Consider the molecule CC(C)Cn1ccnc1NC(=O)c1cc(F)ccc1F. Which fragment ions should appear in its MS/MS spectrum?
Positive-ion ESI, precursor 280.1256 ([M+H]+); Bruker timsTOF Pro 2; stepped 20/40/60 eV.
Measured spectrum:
s [over 30%]: 113.020 [C6H3F2+], 141.015 [C7H3F2O+], 206.053 [C10H6F2N3+], 224.064 [C10H8F2N3O+], 280.126 [C14H16F2N3O+]
m [5 to 30%]: 262.116 [C14H14F2N3+]
w [up to 5%]: 85.039, 152.031
Collision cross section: 158.1
